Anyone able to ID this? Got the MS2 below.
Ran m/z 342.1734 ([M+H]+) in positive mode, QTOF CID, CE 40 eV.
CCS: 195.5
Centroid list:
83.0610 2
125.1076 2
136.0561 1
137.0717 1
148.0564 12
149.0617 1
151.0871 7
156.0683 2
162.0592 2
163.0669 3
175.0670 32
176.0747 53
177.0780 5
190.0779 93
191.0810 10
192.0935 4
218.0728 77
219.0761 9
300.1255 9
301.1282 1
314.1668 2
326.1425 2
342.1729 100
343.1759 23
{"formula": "C18H20FN5O", "smiles": "c1(C(=O)NCc2ccc(-n3ccnc3)c(F)c2)c(C)n[nH]c1C(C)C"}
